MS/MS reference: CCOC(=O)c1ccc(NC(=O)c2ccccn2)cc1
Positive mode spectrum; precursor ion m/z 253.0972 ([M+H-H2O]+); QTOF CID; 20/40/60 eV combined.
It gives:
65.0389 11
74.0151 4 C6H2+
75.0230 18 C6H3+
78.0342 29 C5H4N+
103.0182 10 C7H3O+
105.0430 2 C6H5N2+
121.0277 5 C7H5O2+
225.0662 100 C13H9N2O2+
253.0975 96 C15H13N2O2+
